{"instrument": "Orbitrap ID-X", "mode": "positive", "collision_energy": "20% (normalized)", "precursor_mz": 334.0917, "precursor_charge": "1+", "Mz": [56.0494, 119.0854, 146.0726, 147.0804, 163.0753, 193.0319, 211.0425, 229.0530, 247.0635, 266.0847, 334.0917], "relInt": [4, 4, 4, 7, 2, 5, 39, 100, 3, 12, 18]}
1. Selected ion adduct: [M+H]+
2. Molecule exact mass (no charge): 333.0846
3. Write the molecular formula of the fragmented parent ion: C14H18F2NO4S+
4. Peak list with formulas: 266.0847 C13H16NO3S+, 211.0425 C10H11O3S+, 193.0319 C10H9O2S+, 147.0804 C10H11O+, 119.0854 C9H11+
5. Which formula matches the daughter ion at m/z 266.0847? C13H16NO3S+
6. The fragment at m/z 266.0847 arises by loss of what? CH2F2O
7. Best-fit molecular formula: C14H17F2NO4S
8. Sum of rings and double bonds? 6
9. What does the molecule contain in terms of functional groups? sulfonamide, benzene ring
10. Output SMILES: CC1(C)Cc2cccc(S(=O)(=O)N3CC(OC(F)F)C3)c2O1
